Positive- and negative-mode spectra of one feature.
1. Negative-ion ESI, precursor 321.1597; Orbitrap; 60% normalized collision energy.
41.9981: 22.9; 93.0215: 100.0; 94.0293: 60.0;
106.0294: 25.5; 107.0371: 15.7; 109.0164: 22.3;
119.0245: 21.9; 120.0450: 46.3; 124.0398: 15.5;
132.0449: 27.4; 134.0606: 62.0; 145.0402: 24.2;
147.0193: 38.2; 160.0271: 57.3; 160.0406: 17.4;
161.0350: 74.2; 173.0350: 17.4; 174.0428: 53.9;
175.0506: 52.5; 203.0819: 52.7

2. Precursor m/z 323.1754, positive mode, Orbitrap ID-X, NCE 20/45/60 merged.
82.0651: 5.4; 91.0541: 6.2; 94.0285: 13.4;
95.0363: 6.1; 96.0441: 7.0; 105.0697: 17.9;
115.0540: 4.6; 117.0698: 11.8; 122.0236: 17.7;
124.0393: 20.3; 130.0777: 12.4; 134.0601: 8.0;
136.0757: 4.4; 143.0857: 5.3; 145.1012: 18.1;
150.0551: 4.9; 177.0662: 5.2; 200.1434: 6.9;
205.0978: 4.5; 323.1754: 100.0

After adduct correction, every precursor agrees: 322.1670 from 321.1597 as [M-H]-; 322.1681 from 323.1754 as [M+H]+.
Elemental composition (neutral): C20H22N2O2. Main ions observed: from the [M+H]+ precursor, 145.1012 C11H13+, 124.0393 C6H6NO2+, 122.0236 C6H4NO2+, 105.0697 C8H9+, 94.0285 C5H4NO+. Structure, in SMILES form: Cc1ccccc1C1CC(N(C(=O)c2cncc(O)c2)C2CC2)C1. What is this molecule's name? N-cyclopropyl-5-hydroxy-N-[3-(2-methylphenyl)cyclobutyl]pyridine-3-carboxamide.
